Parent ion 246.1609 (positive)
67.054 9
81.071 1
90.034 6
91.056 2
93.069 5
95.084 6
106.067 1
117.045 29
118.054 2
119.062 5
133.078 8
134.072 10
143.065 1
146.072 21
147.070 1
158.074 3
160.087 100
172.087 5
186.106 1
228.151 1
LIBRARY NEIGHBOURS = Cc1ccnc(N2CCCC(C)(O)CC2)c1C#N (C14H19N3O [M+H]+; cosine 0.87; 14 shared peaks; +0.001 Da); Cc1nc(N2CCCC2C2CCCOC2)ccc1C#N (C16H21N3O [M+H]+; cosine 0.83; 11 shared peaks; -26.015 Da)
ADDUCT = [M+H]+
NEUTRAL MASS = 245.1528
FORMULA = C14H19N3O
PRECURSOR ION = C14H20N3O+
FRAGMENTS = 160.087 C9H10N3+; 146.072 C8H8N3+; 117.045 C7H5N2+
SMILES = Cc1ccc(N2CCCC(C)(O)CC2)nc1C#N
INSTRUMENT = Bruker timsTOF Pro 2
COLLISION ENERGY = 40 eV
CCS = 157.0
